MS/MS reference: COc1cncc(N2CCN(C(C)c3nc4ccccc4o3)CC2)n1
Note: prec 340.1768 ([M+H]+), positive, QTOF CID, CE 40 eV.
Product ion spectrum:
- intense [above 30% of base peak]: 152.082 178.098 192.101 221.140
- moderate [5-30%]: 108.069 137.059 163.074 177.078
CCS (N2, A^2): 186.8
